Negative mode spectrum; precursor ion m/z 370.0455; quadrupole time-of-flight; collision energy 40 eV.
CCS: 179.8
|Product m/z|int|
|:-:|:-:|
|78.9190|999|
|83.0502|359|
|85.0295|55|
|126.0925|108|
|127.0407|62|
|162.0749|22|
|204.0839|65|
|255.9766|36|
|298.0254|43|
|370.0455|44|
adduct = [M-H]-
formula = C16H19BrFNO3
smiles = CC(CC(=O)O)CC(=O)N1CCCC1c1cc(F)cc(Br)c1
